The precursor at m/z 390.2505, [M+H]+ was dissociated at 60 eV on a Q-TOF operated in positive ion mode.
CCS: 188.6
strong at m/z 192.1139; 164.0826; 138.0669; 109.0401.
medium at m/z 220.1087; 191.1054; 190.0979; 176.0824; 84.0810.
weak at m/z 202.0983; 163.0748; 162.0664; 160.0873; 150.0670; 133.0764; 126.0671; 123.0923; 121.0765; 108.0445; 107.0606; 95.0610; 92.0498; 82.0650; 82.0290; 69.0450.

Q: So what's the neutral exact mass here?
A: 389.2427
Q: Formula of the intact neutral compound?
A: C20H31N5O3
Q: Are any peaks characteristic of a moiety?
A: 84.0810 = tetrahydropyridinium (piperidine type)
Q: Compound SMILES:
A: C1CN(c2nccc(OC)n2)CCC1C(=O)N1CCCCC1CC(=O)NCC
Q: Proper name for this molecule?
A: N-ethyl-2-{1-[1-(4-methoxypyrimidin-2-yl)piperidine-4-carbonyl]piperidin-2-yl}acetamide
